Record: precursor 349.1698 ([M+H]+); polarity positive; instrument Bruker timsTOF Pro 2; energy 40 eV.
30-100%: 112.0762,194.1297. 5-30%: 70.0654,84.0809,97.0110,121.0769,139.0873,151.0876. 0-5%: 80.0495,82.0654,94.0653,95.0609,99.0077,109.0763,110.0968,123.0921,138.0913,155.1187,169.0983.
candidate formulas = C10H24N10S2 (-0.5 ppm), C13H27ClF2N2O4 (-0.6 ppm), C17H24N4O2S (+1.5 ppm); 57 CHNOPSFCl formulas within 10 ppm
formula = C17H24N4O2S
fragments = 194.1297 C10H16N3O+, 139.0873 C7H11N2O+, 121.0769 C7H9N2+, 112.0762 C6H10NO+, 97.0110 C5H5S+
groups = amide; tertiary amine; morpholine; thiophene; pyrazole
smiles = C1C(Cn2cc(C)cn2)OCCN1CC(=O)N(C)Cc1ccsc1
